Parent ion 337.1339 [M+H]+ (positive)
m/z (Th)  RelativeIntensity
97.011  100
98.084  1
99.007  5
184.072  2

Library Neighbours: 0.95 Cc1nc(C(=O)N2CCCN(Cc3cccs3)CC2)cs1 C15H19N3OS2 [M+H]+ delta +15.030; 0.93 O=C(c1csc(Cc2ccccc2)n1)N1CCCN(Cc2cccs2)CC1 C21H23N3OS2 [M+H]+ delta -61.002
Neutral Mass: 336.1256
Candidate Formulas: C15H20N4O3S (+3.0 ppm), C9H22F2N4O5S (-3.8 ppm), C9H20ClF3N6O2 (-6.6 ppm); 63 CHNOPSFCl formulas within 10 ppm
Formula: C15H20N4O3S
Groups: amide; imide; tertiary amine; urea; thiophene
Smiles: C(c1cccs1)N1CCCN(C(=O)CN2C(=O)CNC2=O)CC1
Instrument: Bruker timsTOF Pro 2
Collision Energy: 40 eV
Ccs: 171.9
